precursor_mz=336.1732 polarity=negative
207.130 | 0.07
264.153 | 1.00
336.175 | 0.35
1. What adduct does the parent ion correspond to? [M-H]-
2. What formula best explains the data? C17H24FN3O3
3. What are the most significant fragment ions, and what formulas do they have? 264.153 C14H19FN3O-, 207.130 C12H16FN2-
4. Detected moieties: carboxylic acid, amide, tertiary amine, aniline nitrogen, benzene ring, piperazine, aryl fluoride
5. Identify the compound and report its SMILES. CCN1CCN(c2ccc(C(=O)N(C)CCC(=O)O)cc2F)CC1
6. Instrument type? Bruker timsTOF Pro 2
7. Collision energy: 20 eV
8. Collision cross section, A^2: 195.0
